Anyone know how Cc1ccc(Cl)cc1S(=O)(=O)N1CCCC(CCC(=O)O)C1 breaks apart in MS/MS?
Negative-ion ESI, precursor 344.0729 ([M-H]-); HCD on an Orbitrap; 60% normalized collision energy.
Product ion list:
| m/z | rel. int. |
|---|---|
| 63.962 | 83 |
| 64.970 | 100 |
| 77.965 | 2 |
| 79.981 | 4 |
| 91.981 | 3 |
| 125.016 | 42 |
| 140.027 | 12 |
| 141.011 | 4 |
| 142.973 | 2 |
| 156.103 | 3 |
| 170.968 | 15 |
| 174.963 | 2 |
| 176.076 | 2 |
| 188.978 | 46 |
| 203.989 | 31 |
